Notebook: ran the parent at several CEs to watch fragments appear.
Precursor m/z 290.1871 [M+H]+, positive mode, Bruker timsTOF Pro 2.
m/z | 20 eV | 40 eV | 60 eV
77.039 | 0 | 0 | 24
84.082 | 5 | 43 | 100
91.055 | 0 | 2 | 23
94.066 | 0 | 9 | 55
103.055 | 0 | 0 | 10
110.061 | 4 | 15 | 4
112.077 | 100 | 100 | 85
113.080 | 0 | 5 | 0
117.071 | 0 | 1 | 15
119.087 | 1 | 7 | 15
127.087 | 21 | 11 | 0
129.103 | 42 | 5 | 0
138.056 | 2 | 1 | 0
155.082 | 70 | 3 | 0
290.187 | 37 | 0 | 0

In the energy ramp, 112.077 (C6H10NO+) starts as the base peak and 84.082 (C5H10N+) ends as it.
FRAGMENTS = 155.082 C7H11N2O2+, 129.103 C6H13N2O+, 127.087 C6H11N2O+, 119.087 C9H11+, 117.071 C9H9+, 112.077 C6H10NO+, 110.061 C6H8NO+, 94.066 C6H8N+
FORMULA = C16H23N3O2
NAME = N1-[2-(3-methylphenyl)ethyl]piperidine-1,4-dicarboxamide
SMILES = c1cc(C)cc(CCNC(=O)N2CCC(C(N)=O)CC2)c1
